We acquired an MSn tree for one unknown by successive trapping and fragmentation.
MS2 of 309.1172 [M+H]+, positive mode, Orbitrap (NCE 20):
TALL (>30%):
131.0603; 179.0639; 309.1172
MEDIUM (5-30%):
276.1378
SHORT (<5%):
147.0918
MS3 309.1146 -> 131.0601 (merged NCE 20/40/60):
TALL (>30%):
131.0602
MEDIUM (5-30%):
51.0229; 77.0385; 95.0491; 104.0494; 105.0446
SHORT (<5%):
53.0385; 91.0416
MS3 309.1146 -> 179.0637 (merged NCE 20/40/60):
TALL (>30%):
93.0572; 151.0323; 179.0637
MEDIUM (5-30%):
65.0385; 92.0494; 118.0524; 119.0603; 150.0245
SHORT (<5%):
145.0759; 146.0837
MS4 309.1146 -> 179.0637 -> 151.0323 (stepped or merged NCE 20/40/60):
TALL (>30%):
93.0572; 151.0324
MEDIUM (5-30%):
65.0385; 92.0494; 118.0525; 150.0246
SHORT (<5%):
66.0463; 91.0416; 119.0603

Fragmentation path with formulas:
C17H17N4S+ -(C9H10N2S)-> C8H7N2+
C17H17N4S+ -(C8H6N2)-> C9H11N2S+ -(C2H4)-> C7H7N2S+
- Neutral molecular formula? C17H16N4S
- Inferred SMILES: CCn1c(SCc2nc3ccccc3[nH]2)nc2ccccc21
